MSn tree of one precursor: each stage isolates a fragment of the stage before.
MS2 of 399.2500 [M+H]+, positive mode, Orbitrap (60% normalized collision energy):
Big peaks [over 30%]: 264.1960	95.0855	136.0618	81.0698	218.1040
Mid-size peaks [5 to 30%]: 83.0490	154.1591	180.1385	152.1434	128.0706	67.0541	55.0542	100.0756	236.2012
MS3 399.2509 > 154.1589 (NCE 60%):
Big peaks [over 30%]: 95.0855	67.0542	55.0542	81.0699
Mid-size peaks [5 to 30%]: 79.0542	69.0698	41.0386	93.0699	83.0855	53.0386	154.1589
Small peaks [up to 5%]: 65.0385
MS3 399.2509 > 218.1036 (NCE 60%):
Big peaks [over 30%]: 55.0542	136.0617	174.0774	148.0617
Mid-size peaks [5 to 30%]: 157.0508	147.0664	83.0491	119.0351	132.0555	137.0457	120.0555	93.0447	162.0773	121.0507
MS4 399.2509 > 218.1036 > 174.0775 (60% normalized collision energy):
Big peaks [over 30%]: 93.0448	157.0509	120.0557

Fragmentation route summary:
C21H31N6O2+ -(C11H11N5O2)-> C10H20N+
C21H31N6O2+ -(C11H19NO)-> C10H12N5O+ -(C2H4O)-> C8H8N5+
1. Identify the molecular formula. C21H30N6O2
2. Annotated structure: Nc1ncnc2c1ncn2CC1CCC(C(=O)N2CCCC3(CCCCC3)C2)O1
3. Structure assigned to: rac-9-{[(2R,5S)-5-{2-azaspiro[5.5]undecane-2-carbonyl}oxolan-2-yl]methyl}-9H-purin-6-amine
